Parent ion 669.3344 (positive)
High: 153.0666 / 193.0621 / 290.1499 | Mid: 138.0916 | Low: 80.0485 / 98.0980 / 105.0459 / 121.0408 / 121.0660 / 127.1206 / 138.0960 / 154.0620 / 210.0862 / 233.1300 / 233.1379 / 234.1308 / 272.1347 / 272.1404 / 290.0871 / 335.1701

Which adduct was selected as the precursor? [2M+H]+
Formula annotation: C16H22N4O4
Connectivity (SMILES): COC(=O)c1cccc(NC(=O)CNC2(C(N)=O)CCCCC2)n1
Identify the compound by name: methyl 6-{2-[(1-carbamoylcyclohexyl)amino]acetamido}pyridine-2-carboxylate
Instrument: Bruker timsTOF Pro 2
Energy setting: 60 eV
CCS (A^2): 246.3
